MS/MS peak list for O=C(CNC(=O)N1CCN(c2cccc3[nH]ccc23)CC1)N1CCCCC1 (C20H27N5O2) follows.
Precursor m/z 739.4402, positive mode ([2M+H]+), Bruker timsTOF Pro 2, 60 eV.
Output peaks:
86.098 10
169.099 29
202.134 100
228.112 21
257.139 33
285.134 23
Collision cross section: 275.4
